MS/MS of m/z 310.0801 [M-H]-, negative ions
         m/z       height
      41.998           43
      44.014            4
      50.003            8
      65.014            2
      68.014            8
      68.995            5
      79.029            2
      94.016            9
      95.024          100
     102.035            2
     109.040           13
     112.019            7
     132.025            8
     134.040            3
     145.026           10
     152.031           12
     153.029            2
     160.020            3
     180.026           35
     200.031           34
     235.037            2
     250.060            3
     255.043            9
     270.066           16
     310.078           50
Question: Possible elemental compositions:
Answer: C11H16ClF6N (-0.5 ppm), C14H12F3N3O2 (-2.5 ppm), C11H13N5O6 (+2.6 ppm), C9H18FN5O2S2 (-3.9 ppm); 25 CHNOPSFCl formulas within 5 ppm
Question: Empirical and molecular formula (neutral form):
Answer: C14H12F3N3O2
Question: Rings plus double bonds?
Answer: 9
Question: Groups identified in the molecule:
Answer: amide, methoxy, benzene ring, pyrimidine, trifluoromethyl
Question: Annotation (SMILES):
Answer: c1ccc(CNC(=O)c2cnc(OC)nc2)c(C(F)(F)F)c1
Question: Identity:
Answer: 2-METHOXY-N-{[2-(TRIFLUOROMETHYL)PHENYL]METHYL}PYRIMIDINE-5-CARBOXAMIDE
Question: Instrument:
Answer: Orbitrap ID-X, MSn scans merged into one pseudo-MS2
Question: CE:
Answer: NCE 20/30/40/60 merged
